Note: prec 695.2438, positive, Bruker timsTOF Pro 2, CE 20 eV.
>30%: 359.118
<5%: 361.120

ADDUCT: [2M+Na]+
FORMULA: C20H17FN2O2
PRECURSOR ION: C40H34F2N4NaO4+
